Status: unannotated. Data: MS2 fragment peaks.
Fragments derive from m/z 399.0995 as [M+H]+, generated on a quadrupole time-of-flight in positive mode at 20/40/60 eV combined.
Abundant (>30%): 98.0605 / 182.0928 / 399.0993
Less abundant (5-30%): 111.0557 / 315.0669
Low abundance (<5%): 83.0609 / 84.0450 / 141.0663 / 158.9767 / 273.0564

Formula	C17H20Cl2N4O3
Smiles	Cc1nnc(C2CN(CC(=O)N(C)Cc3cc(Cl)cc(Cl)c3)CCO2)o1
